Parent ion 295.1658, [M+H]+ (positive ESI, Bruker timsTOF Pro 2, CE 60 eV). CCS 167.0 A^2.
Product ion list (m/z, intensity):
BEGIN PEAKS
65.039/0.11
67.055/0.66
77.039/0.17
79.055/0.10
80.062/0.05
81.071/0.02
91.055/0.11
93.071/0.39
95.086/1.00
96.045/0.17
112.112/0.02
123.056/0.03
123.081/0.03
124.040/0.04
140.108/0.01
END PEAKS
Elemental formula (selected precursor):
C15H23N2O4+
What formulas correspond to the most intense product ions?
96.045 C5H6NO+; 95.086 C7H11+; 93.071 C7H9+; 77.039 C6H5+; 67.055 C5H7+
Best-fit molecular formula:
C15H22N2O4
Tentative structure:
COC(=O)C1CCCCCC1NC(=O)Cc1cc(C)on1
